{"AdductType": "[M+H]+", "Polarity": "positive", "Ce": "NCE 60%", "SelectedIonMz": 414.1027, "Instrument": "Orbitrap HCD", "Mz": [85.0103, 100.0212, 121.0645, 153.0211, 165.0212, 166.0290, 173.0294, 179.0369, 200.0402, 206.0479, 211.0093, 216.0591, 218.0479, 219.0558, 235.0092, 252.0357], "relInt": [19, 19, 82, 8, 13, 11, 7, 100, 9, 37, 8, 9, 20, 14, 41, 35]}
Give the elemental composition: C21H20ClN3O2S
Anyone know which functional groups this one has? amide, methoxy, thioether, benzene ring, pyrazole, aryl chloride
Molecular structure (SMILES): COc1ccc(CCC(=O)Nc2c3c(nn2-c2ccc(Cl)cc2)CSC3)cc1
